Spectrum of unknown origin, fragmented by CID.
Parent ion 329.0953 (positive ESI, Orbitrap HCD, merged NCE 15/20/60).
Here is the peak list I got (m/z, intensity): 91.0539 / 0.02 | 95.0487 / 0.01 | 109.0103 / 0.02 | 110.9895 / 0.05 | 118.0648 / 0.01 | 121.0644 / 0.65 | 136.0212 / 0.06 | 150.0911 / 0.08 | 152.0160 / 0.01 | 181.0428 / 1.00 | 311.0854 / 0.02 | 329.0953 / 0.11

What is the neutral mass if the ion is [M+H]+? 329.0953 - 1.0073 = 328.0880 Da.
Mass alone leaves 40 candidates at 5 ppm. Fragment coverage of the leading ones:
C17H16N2O3S -0.4 ppm, 100%
C10H16N8OS2 -2.5 ppm, 100%
C14H17FN2O4S -3.9 ppm, 100%
While C17H16N2O3S and C10H16N8OS2 explain an equal share of the peaks, the assignment goes to C17H16N2O3S (-0.4 ppm, RDBE 11).
My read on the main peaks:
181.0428 C8H9N2OS+, loss of C9H8O2
150.0911 C9H12NO+, loss of C8H5NO2S
136.0212 C7H6NS+, loss of C10H11NO3
121.0644 C8H9O+, loss of C9H8N2O2S; methoxybenzyl
Taken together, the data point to COc1ccc(CC(=O)NCc2cc(-c3cccs3)on2)cc1 (C17H16N2O3S).
